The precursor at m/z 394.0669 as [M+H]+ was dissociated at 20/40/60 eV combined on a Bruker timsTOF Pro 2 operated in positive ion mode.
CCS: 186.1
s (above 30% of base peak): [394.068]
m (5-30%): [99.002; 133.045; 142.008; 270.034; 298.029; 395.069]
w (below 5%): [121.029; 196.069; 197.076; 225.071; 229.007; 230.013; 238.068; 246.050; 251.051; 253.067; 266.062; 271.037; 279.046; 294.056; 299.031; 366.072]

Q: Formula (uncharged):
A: C20H12FN3O3S
Q: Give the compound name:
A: 1-(4-fluorophenyl)-2-(5-methyl-1,3,4-thiadiazol-2-yl)-1H,2H,3H,9H-chromeno[2,3-c]pyrrole-3,9-dione
Q: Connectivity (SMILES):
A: Cc1nnc(N2C(=O)c3oc4ccccc4c(=O)c3C2c2ccc(F)cc2)s1
